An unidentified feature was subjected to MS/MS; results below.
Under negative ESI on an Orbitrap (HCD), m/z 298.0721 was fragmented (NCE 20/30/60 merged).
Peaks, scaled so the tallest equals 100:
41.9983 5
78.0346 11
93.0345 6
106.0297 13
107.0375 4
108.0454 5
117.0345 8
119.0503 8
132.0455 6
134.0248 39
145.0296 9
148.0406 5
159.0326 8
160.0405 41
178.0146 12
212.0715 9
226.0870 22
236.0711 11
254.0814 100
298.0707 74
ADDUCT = [M-H]-
FRAGMENTS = 254.0814 C15H12NO3-, 226.0870 C14H12NO2-, 160.0405 C9H6NO2-, 134.0248 C7H4NO2-, 106.0297 C6H4NO-
FORMULA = C16H13NO5
CLASS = Hydroxycinnamic acids and derivatives
GROUPS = carboxylic acid; amide; phenol; benzene ring
SMILES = O=C(C=Cc1ccc(O)cc1)Nc1ccc(O)cc1C(=O)O
NAME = Avenanthramide A
REPORTED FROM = Avena sativa
